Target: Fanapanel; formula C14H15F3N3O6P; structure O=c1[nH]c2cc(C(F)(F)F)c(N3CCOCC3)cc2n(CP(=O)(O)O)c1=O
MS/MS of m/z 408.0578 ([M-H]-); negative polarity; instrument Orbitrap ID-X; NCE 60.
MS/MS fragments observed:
- 62.963(100) (O2P-)
- 78.958(4)
- 286.080(15) (C12H11F3N3O2-)
- 314.075(2) (C13H11F3N3O3-)
